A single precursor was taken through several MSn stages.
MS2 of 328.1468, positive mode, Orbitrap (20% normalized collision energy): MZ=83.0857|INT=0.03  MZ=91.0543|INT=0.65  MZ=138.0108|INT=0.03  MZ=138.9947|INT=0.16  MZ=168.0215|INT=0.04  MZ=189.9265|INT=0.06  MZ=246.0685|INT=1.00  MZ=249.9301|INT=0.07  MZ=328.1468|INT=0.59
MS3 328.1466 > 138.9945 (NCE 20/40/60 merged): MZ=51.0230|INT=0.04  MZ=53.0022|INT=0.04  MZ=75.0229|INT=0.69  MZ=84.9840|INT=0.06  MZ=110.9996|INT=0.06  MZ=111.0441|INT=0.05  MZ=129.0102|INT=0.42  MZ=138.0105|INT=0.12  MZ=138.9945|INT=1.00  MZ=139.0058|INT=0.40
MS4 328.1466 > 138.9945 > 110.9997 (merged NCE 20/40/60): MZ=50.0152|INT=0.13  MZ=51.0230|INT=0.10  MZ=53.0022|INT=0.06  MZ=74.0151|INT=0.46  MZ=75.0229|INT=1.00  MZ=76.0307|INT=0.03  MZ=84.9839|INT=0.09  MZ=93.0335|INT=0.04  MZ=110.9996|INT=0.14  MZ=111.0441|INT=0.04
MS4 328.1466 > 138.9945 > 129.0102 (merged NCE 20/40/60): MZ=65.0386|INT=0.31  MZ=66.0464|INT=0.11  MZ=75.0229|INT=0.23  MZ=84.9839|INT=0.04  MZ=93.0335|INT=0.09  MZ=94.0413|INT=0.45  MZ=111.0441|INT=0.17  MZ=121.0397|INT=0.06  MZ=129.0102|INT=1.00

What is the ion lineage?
C20H23ClNO+ -(C13H19N)-> C7H4ClO+ -(CO)-> C6H4Cl+
ADDUCT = [M+H]+
FORMULA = C20H22ClNO
NAME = FPS-ZM1
SMILES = O=C(c1ccc(Cl)cc1)N(Cc1ccccc1)C1CCCCC1
